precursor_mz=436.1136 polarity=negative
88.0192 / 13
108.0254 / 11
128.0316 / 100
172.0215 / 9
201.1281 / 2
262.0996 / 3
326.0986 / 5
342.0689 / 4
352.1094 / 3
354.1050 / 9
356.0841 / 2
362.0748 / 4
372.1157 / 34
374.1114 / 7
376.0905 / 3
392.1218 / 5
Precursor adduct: [M-H]-
Neutral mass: 437.1205
Formula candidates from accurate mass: C22H22ClF2NO4 (+0.8 ppm), C16H23ClF2N5O3P (+3.1 ppm), C12H23ClF3N7O3S (-3.4 ppm); 121 CHNOPSFCl formulas within 5 ppm
Composition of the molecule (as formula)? C22H22ClF2NO4
Write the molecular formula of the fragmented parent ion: C22H21ClF2NO4-
MS2 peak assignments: 372.1157 C21H20ClFNO2-; 128.0316 C6H4F2N-; 108.0254 C6H3FN-
How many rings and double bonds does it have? 11
SMILES: CC1(C)CCC(C)(C)c2c1cc(C(=O)Nc1cc(F)c(C(=O)O)c(F)c1)c(O)c2Cl
Which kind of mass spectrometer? Orbitrap ID-X
CE: NCE 60
